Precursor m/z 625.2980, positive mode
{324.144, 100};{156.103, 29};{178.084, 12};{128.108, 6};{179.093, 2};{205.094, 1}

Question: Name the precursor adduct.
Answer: [2M+Na]+
Question: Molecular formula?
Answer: C15H19N5O2
Question: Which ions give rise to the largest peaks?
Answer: 324.144 C15H19N5NaO2+, 178.084 C8H13NNaO2+, 156.103 C8H14NO2+, 128.108 C7H14NO+
Question: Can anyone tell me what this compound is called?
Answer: methyl 1-[(1-phenyl-1H-1,2,3,4-tetrazol-5-yl)methyl]piperidine-2-carboxylate
Question: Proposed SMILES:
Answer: c1ccc(-n2nnnc2CN2CCCCC2C(=O)OC)cc1
Question: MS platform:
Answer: Bruker timsTOF Pro 2
Question: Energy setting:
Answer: 40 eV
Question: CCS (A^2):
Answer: 242.3
